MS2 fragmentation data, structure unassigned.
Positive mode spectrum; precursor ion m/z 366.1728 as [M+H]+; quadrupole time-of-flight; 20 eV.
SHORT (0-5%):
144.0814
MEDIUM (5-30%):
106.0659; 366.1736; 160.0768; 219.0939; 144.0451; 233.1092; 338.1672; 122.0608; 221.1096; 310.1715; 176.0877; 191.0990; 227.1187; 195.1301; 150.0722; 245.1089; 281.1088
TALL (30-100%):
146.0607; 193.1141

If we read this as [M+H]+, the neutral should be 366.1728 - 1.0073 = 365.1655 Da.
Accurate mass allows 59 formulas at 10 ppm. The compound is C20H20FN5O (+0.9 ppm, 13 rings plus double bonds).
Annotated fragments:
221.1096 C12H14FN2O+, loss of C8H7N3
219.0939 C12H12FN2O+, loss of C8H9N3
195.1301 C11H16FN2+, loss of C9H5N3O
193.1141 C11H14FN2+, loss of C9H7N3O
191.0990 C11H12FN2+, loss of C9H9N3O
176.0877 C11H11FN+, loss of C9H10N4O
150.0722 C9H9FN+, loss of C11H12N4O
Fragment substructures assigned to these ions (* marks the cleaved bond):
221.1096 *C(=O)N1CCN(c2cccc(F)c2)CC1C
219.0939 *C(=O)N1CCN(c2cccc(F)c2)CC1C
195.1301 *N1CCN(c2cccc(F)c2)CC1C
193.1141 *N1CCN(c2cccc(F)c2)CC1C
Structure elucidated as CC1CN(c2cccc(F)c2)CCN1C(=O)c1cn(-c2ccccc2)nn1; its formula is C20H20FN5O.
